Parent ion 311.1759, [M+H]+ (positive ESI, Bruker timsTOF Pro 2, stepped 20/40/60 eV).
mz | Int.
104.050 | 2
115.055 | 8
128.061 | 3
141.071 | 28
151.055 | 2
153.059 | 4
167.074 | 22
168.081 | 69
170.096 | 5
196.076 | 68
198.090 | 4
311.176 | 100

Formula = C19H22N2O2
Smiles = C(=O)(NCCC1CCCO1)c1ccc(-c2ccccc2)nc1C
